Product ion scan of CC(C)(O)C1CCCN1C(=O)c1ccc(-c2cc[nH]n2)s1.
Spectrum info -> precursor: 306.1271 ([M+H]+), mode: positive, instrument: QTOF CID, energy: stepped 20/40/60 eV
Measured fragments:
Mz 177.012 intensity 100 assignment C8H5N2OS+
Mz 288.117 intensity 35 assignment C15H18N3OS+
Mz 121.011 intensity 12
Mz 105.045 intensity 11
Mz 149.017 intensity 7 assignment C7H5N2S+
Mz 122.007 intensity 6 assignment C6H4NS+
